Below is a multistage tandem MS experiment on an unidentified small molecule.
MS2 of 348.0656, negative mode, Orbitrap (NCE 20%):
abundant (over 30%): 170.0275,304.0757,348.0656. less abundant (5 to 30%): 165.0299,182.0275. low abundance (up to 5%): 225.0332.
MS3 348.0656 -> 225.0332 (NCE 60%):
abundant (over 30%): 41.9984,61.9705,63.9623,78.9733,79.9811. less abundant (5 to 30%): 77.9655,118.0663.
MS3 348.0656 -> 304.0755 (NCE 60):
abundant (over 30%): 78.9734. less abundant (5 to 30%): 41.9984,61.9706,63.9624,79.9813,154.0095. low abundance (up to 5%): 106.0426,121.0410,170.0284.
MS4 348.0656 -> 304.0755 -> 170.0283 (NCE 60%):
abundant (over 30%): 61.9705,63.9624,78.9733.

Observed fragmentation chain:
C15H14N3O5S- -(C6H5NO2)-> C9H9N2O3S-
C15H14N3O5S- -(CO2)-> C14H14N3O3S- -(C7H6N2O)-> C7H8NO2S-
- State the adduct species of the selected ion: [M-H]-
- Provide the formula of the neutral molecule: C15H15N3O5S
- Predicted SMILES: NS(=O)(=O)c1ccc(CCNC(=O)c2ccnc(C(=O)O)c2)cc1
